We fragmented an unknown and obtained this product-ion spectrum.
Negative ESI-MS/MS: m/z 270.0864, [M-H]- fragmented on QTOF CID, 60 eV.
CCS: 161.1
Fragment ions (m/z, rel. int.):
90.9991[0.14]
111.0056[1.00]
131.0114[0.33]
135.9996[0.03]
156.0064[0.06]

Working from [M-H]-: M = 270.0864 + 1.0073 = 271.0937 Da.
Exam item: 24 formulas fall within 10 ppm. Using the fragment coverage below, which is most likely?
C7H18FN5OS2 0.0 ppm, 91%
C7H18N3O6P +1.3 ppm, 91%
C12H12F3N3O +1.6 ppm, 100%
C9H13N5O5 +7.4 ppm, 91%
Second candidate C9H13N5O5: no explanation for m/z 90.9991. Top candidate C12H12F3N3O: C6F-.
Formula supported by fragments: C12H12F3N3O, +1.6 ppm, RDBE 7.
Annotated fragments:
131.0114 C6H2F3-, loss of C6H9N3O
111.0056 C6HF2-, loss of C6H10FN3O
90.9991 C6F-, loss of C6H11F2N3O
Portions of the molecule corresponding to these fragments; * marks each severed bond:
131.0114 *c1cc(F)c(F)c(F)c1
The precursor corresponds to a C12H12F3N3O species with structure CC(C)c1nnc(NCc2cc(F)c(F)c(F)c2)o1.
